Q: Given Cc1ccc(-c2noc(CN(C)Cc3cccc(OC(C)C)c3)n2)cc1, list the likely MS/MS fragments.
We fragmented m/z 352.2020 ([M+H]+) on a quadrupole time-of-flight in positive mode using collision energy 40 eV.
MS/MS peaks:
>30%: 107.0495 149.0966 | 5-30%: 192.1388 | <5%: 77.0390 121.1015
Ion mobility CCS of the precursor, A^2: 194.2
